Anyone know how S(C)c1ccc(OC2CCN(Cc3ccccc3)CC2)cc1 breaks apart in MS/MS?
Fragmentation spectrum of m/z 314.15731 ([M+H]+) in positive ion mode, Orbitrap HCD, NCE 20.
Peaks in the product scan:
>30%: [314.15695 [C19H24NOS+]]
5-30%: [84.08067 [C5H10N+] 91.05415 [C7H7+] 174.12772 [C12H16N+]]
